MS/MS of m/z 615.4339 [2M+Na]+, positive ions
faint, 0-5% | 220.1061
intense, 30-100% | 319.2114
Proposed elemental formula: C15H28N4O2. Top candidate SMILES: CN(CC1CCC1)C(=O)NCCCN1CCCC1C(N)=O. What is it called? 1-(3-{[(cyclobutylmethyl)(methyl)carbamoyl]amino}propyl)pyrrolidine-2-carboxamide. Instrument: Bruker timsTOF Pro 2. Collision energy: 40 eV. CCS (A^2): 244.7.
